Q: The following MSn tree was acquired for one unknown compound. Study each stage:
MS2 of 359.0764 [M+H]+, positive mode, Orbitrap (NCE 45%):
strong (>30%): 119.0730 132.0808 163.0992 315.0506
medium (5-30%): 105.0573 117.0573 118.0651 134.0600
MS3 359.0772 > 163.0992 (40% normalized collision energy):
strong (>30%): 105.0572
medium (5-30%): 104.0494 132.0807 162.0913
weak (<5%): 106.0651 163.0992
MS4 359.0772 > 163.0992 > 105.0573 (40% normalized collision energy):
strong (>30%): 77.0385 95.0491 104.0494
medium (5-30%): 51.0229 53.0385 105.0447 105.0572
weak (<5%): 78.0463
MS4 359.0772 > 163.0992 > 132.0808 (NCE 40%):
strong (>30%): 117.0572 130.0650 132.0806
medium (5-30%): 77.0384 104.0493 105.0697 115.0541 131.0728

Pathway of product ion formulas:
C16H15ClF3N2O2+ -(C6H2ClF3NO)-> C10H13NO+ -(C3H6O)-> C7H7N+
C16H15ClF3N2O2+ -(C6H2ClF3NO)-> C10H13NO+ -(CH3O)-> C9H10N+
Q: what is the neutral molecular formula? C16H14ClF3N2O2. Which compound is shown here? 4-(4-{[3-chloro-5-(trifluoromethyl)-2-pyridinyl]oxy}phenyl)morpholine. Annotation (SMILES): c1nc(Oc2ccc(N3CCOCC3)cc2)c(Cl)cc1C(F)(F)F.
